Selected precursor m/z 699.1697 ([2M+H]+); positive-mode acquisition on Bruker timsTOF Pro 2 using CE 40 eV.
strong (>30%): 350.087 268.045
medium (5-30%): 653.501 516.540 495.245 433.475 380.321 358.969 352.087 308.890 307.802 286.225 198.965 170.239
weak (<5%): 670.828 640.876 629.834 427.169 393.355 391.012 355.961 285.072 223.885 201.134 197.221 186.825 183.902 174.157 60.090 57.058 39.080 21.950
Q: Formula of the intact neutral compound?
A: C15H13F2N5OS
Q: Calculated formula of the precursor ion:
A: C30H27F4N10O2S2+
Q: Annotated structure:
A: CC(NC(=O)c1csc(-c2c(F)cccc2F)n1)c1nncn1C
